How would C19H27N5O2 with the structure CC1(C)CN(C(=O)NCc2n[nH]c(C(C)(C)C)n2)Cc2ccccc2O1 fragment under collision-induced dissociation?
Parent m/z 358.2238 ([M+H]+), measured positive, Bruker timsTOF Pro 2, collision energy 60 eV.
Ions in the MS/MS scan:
[72.081:6] (C4H10N+)
[77.039:31] (C6H5+)
[79.054:20] (C6H7+)
[84.081:10] (C5H10N+)
[107.049:100] (C7H7O+)
[138.103:29] (C7H12N3+)
